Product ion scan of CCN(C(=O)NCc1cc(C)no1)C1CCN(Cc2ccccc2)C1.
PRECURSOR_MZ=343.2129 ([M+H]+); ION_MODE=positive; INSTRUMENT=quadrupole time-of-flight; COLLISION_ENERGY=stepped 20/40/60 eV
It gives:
91.0549 97
120.0815 3
131.0865 2
160.1128 16
177.1394 3
205.1709 100
343.2137 7
CCS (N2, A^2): 182.4
